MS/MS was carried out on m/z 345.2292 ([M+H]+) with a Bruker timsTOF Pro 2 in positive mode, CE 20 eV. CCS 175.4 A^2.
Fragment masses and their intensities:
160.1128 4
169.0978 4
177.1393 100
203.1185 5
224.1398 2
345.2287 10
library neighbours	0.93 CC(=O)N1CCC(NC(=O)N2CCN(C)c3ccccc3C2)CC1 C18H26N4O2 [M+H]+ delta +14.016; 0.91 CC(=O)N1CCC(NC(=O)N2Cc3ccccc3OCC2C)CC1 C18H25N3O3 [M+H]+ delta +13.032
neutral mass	344.2212
candidate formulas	C10H30FN8O2P (+1.7 ppm), C19H28N4O2 (+2.0 ppm), C16H32ClF3N2 (+3.8 ppm), C14H29ClN8 (+4.5 ppm), C14H28F4N4O (+5.8 ppm); 24 CHNOPSFCl formulas within 10 ppm
formula	C19H28N4O2
smiles	CC1CN(C)c2ccccc2CN1C(=O)NCC1CCN(C)C(=O)C1
